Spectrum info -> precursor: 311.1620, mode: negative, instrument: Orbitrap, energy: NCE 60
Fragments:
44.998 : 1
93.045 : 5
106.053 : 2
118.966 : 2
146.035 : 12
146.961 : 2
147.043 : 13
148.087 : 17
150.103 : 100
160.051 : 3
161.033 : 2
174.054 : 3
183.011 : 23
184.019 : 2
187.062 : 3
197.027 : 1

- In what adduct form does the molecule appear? [M-H]-
- Monoisotopic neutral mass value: 312.1699
- formula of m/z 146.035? C7H4N3O-
- What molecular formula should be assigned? C16H20N6O
- Functional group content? methoxy; tertiary amine; pyridine; piperidine; imidazole
- In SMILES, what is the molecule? COc1ccc2[nH]c(CN3CCC(c4ncc[nH]4)CC3)nc2n1
